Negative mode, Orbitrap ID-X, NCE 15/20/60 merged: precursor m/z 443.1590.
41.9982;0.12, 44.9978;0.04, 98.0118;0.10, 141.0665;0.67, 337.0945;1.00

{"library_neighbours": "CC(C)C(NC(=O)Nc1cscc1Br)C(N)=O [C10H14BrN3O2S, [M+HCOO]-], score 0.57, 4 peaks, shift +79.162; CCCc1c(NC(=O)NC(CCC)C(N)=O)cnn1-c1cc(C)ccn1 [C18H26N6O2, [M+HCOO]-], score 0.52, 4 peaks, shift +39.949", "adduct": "[M+HCOO]-", "formula": "C19H27ClN2O5", "fragments": "337.0945 C16H18ClN2O4-, 141.0665 C6H9N2O2-, 44.9978 CHO2-, 41.9982 CNO-", "diagnostic_ions": "41.9982 = cyanate", "class": "Organic acids and derivatives > Peptidomimetics > Hybrid peptides", "groups": "ester; amide; methoxy; carbamate; benzene ring; aryl chloride", "smiles": "O=C(CC(NC(=O)C(NC(=O)OC(C)C)C(C)C)c1ccc(Cl)cc1)OC", "name": "(S,S)-Valifenalate"}
